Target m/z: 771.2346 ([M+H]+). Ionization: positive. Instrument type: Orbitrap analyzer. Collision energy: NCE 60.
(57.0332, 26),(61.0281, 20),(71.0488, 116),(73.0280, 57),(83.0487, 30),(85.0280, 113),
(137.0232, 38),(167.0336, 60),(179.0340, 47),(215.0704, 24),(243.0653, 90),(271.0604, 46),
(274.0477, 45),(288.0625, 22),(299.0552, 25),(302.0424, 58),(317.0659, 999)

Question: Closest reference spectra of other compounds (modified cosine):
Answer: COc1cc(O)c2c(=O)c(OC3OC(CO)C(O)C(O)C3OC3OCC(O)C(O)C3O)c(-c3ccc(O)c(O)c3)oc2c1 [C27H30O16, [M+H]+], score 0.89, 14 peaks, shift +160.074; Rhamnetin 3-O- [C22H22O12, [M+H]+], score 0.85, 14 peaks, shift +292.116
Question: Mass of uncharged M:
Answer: 770.2269
Question: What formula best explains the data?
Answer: C34H42O20
Question: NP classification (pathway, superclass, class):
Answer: Shikimates and Phenylpropanoids > Flavonoids > Flavonols
Question: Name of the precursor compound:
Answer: Xanthorhamnin
Question: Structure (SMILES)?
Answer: COc1cc(O)c2c(=O)c(OC3OC(COC4OC(C)C(O)C(OC5OC(C)C(O)C(O)C5O)C4O)C(O)C(O)C3O)c(-c3ccc(O)c(O)c3)oc2c1
